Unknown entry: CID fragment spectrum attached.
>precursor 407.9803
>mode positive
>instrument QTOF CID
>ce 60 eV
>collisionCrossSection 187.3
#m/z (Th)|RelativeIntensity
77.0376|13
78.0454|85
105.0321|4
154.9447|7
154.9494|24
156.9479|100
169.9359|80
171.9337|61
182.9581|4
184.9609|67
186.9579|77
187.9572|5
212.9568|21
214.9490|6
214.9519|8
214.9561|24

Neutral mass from [M+H]+: 407.9803 - 1.0073 = 406.9730 Da.
Allowing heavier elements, C16H11BrFN3O2S fits at -2.2 ppm (RDBE 12).
What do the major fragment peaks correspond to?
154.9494 C6H4Br+, loss of C10H8FN3O2S
105.0321 C7H5O+, loss of C9H7BrFN3OS; benzoyl
77.0376 C6H5+, loss of C10H7BrFN3O2S; phenyl
Bond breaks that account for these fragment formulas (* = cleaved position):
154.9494 *c1cc(*)cc(Br)c1
105.0321 *c1cc(*)cc(OC)c1
77.0376 *c1ccc(*)cc1
It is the C16H11BrFN3O2S compound drawn as COc1cc(Br)cc(C(=O)Nc2nc(-c3ccc(F)cc3)ns2)c1.
